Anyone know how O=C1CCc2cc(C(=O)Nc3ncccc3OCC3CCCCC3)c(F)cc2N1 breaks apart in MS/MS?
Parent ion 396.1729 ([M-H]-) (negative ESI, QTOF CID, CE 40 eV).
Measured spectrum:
* 162.0353(4)
* 164.0520(100)
* 250.0606(3)
* 251.0714(8)
* 278.0563(3)
* 279.0654(16)
* 280.0749(7)
